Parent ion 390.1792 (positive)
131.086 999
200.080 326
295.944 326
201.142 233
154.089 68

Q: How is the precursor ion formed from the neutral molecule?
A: [M+Na]+
Q: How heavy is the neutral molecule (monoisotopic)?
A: 367.1896
Q: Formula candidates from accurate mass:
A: C12H27FN7O3P (+0.8 ppm), C21H25N3O3 (+1.1 ppm), C14H22FN9O2 (+5.3 ppm), C16H31FNO5P (-6.6 ppm), C15H30ClN3O5 (+7.0 ppm); 49 CHNOPSFCl formulas within 10 ppm
Q: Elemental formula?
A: C21H25N3O3
Q: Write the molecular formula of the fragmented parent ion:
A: C21H25N3NaO3+
Q: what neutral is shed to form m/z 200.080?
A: C12H14O2
Q: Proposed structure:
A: NC(=O)COc1cccc(CNC(=O)N2CCCC2Cc2ccccc2)c1
Q: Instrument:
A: Bruker timsTOF Pro 2
Q: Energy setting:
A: 60 eV
Q: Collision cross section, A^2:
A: 272.0
